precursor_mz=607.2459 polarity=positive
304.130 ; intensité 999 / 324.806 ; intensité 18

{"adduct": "[2M+H]+", "formula": "C13H16F3N3O2", "instrument": "Bruker timsTOF Pro 2", "collision_energy": "20 eV", "ccs": "228.2"}
